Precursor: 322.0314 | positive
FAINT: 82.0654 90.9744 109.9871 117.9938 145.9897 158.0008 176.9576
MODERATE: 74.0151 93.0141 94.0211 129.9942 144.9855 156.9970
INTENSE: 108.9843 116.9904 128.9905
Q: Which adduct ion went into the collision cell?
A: [M+H]+
Q: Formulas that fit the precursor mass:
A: C12H13ClFNO4S (+1.1 ppm), C18H5F2NO3 (+1.2 ppm), C8H12ClN7OS2 (+2.5 ppm), C9H14ClF2NO5S (-2.5 ppm), C12H7F4NO5 (-6.0 ppm); 83 CHNOPSFCl formulas within 10 ppm
Q: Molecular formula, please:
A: C12H13ClFNO4S
Q: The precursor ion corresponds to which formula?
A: C12H14ClFNO4S+
Q: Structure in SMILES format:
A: CC1CN(S(=O)(=O)c2c(F)cccc2Cl)CC1C(=O)O
Q: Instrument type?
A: Bruker timsTOF Pro 2
Q: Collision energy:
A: 60 eV
Q: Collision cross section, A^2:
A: 158.8
